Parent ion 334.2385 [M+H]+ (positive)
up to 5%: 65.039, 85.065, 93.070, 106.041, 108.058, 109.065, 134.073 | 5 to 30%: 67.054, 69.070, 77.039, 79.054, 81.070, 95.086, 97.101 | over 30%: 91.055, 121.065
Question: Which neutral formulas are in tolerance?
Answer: C20H31NO3 (+2.5 ppm), C18H33F2NS (+3.1 ppm), C14H32N5O2P (+5.6 ppm); 11 CHNOPSFCl formulas within 10 ppm
Question: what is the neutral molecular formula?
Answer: C20H31NO3
Question: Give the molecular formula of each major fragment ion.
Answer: 121.065 C8H9O+, 91.055 C7H7+, 81.070 C6H9+, 79.054 C6H7+, 77.039 C6H5+
Question: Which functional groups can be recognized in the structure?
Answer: amide; methoxy; benzene ring
Question: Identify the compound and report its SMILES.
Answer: C(C)(Cc1cccc(OC)c1)NC(=O)C(C)(C)CC1CCOCC1
Question: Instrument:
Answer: Bruker timsTOF Pro 2
Question: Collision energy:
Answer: 60 eV
Question: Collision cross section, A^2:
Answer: 177.8
